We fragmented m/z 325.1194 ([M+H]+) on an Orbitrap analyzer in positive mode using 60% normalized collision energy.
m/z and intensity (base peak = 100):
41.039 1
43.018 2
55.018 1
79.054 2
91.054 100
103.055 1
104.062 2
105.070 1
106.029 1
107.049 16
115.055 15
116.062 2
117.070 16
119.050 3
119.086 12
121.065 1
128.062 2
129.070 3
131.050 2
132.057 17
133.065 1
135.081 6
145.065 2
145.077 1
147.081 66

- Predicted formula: C18H16N2O4
- Annotated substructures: amide, methoxy, benzene ring, furan
- Structure, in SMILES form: c1(NC(=O)C2(c3ccc(OC)cc3)CC2)cc(-c2ccco2)no1
- Proposed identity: N-[3-(FURAN-2-YL)-1,2-OXAZOL-5-YL]-1-(4-METHOXYPHENYL)CYCLOPROPANE-1-CARBOXAMIDE
